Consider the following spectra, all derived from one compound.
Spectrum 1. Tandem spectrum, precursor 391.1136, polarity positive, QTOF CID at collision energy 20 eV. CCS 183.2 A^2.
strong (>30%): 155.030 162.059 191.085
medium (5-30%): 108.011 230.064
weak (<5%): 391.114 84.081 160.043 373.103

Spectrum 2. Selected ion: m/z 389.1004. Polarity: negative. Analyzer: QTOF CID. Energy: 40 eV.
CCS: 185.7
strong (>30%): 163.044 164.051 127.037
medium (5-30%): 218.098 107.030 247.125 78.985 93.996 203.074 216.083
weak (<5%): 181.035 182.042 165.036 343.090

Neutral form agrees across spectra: 390.1063 from 391.1136 as [M+H]+; 390.1077 from 389.1004 as [M-H]-.
1. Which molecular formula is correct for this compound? C16H20F2N2O5S
2. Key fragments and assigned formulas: from the [M+H]+ precursor, 191.085 C7H15N2O2S+; 162.059 C6H12NO2S+; 155.030 C8H5F2O+; 108.011 C2H6NO2S+; 84.081 C5H10N+
3. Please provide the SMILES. c1(C(=O)N(CC(=O)O)C2CCN(S(C)(=O)=O)CC2)cc(C)c(F)cc1F
